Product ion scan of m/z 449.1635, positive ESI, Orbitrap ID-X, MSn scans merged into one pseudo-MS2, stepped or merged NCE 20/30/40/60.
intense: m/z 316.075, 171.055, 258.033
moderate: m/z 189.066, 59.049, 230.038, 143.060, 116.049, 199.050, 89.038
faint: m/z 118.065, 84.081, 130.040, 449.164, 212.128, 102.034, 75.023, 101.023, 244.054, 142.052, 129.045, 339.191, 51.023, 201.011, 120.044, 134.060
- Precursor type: [M+H]+
- Molecular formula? C24H24N4O3S
- Structural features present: amide; methoxy; thioether; benzene ring; indole; pyrimidine
- Resolved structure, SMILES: COCCn1c(SCC(=O)N2CCCc3ccccc32)nc2c([nH]c3ccccc32)c1=O
